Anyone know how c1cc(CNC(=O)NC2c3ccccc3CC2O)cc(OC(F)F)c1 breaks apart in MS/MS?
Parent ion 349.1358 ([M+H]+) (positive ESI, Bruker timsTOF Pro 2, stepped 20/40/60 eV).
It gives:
- 217.0788=40
- 197.0724=37
- 177.0666=4
- 157.0464=27
- 154.0663=5
- 150.0915=5
- 149.0715=18
- 134.0641=20
- 133.0652=100
- 115.0546=10
- 109.0452=12
- 107.0497=7
- 106.0658=32
- 105.0702=32
- 103.0547=8
- 91.0546=7
- 79.0545=14
- 77.0390=11
Ion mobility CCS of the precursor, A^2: 172.9
